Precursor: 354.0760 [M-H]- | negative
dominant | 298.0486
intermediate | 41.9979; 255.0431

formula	C17H14ClN5O2
diagnostic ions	41.9979 = cyanate
smiles	n12nc(-c3ccc(Cl)cc3)nc1ncc1c(=O)n(CCCO)ccc12
instrument	Orbitrap ID-X
collision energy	NCE 30
